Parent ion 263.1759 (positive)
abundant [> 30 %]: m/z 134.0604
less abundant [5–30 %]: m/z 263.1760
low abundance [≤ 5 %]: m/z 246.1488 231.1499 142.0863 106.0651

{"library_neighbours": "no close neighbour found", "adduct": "[M+H]+", "formula": "C15H22N2O2", "precursor_ion": "C15H23N2O2+", "smiles": "COCC1CCCN(C(=O)c2ccc(CN)cc2)C1", "instrument": "Bruker timsTOF Pro 2", "collision_energy": "20 eV", "ccs": "161.0"}
